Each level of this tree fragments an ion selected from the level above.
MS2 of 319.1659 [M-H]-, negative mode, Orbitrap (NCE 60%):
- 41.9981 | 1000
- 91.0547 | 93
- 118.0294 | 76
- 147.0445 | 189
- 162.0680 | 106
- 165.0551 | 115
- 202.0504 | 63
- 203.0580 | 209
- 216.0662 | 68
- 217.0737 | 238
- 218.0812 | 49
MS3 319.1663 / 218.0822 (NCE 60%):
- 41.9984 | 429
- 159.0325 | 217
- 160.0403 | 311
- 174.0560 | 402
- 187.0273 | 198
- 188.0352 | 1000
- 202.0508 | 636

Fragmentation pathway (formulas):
C17H23N2O4-, minus C5H11NO gives C12H12NO3-
Formula	C17H24N2O4
Smiles	C=CCc1cc(C(=O)NCCCC(=O)NC)cc(OC)c1OC
